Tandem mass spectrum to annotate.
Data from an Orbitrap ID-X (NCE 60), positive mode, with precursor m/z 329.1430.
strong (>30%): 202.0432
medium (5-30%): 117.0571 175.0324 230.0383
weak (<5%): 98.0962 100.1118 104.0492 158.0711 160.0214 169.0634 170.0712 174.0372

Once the [M+H]+ adduct is accounted for, M = 329.1430 - 1.0073 = 328.1357 Da.
5 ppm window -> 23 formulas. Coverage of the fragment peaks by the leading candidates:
C17H20N4OS -0.2 ppm, 100%
C11H19F3N4O4 -0.4 ppm, 90%
C12H23F2N2O4P -1.9 ppm, 81%
C10H17FN10S +4.5 ppm, 92%
The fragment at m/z 230.0383 argues against C10H17FN10S, since only C17H20N4OS gives a fit, namely C11H8N3OS+.
The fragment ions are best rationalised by C17H20N4OS (delta -0.2 ppm, RDBE 10).
Fragment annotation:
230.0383 C11H8N3OS+, loss of C6H13N
202.0432 C10H8N3S+, loss of C7H13NO
158.0711 C9H8N3+, loss of C8H13NOS
104.0492 C7H6N+, loss of C10H15N3OS
100.1118 C6H14N+, loss of C11H7N3OS
98.0962 C6H12N+, loss of C11H9N3OS
Hence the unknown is CC1CCN(C(=O)CSc2ccc(-c3cccnc3)nn2)CC1, corresponding to C17H20N4OS.
